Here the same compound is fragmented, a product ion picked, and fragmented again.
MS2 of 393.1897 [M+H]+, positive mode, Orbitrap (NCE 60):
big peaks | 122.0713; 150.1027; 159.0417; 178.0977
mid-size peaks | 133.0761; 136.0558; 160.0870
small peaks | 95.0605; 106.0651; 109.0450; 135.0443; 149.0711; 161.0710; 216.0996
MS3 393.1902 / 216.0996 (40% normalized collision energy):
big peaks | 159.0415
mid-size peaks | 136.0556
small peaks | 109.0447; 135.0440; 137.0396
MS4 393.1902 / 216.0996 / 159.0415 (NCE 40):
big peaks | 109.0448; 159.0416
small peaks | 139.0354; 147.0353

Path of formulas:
C20H24F3N4O+, minus C9H11N3O gives C11H13F3N+, minus C3H7N gives C8H6F3+
Write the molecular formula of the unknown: C20H23F3N4O. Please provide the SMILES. c1ccc(CN(C(=O)c2cnn3c2C(CN)CCC3)C2CC2)c(C(F)(F)F)c1.
